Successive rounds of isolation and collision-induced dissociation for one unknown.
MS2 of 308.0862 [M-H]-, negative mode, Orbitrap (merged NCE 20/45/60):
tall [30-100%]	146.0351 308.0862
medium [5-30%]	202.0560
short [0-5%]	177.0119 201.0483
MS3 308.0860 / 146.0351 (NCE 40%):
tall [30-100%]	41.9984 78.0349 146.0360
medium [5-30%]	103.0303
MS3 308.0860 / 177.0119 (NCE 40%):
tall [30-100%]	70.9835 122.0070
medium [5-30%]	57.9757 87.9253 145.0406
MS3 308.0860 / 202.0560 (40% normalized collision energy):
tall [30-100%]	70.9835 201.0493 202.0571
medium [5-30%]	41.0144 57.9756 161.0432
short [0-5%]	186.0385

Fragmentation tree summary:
C17H14N3OS-, minus C6H4NO gives C11H10N2S-
- Give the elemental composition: C17H15N3OS
- Candidate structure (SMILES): Cc1ccc(-c2csc(NC(=O)c3ccncc3)n2)cc1C
